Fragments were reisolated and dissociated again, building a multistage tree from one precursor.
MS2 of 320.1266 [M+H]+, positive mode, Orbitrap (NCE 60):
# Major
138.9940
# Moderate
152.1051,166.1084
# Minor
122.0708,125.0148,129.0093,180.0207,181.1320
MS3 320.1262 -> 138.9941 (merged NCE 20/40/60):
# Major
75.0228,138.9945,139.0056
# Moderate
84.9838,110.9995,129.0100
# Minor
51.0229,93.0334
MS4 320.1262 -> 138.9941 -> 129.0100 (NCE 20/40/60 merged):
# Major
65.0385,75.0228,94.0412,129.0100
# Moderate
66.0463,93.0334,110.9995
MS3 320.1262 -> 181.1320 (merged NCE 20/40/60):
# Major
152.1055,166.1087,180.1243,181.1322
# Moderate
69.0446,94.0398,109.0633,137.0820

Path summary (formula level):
C15H19ClN5O+ -(C8H15N5)-> C7H4ClO+
C15H19ClN5O+ -(C7H4ClO)-> C8H15N5+
formula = C15H18ClN5O
smiles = c1nc(N(C)C)nc(N(C)C)c1NC(=O)c1ccccc1Cl
